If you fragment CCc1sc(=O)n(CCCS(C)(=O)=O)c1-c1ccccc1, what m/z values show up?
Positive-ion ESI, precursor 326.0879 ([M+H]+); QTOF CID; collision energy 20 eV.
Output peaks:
mz,intensity,formula
121.032,402,C4H9O2S+
163.058,30,
186.128,24,
190.069,30,C11H12NS+
218.063,40,C12H12NOS+
246.095,417,C14H16NOS+
266.121,244,
298.093,32,C14H20NO2S2+
326.088,999,C15H20NO3S2+
Collision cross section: 170.0
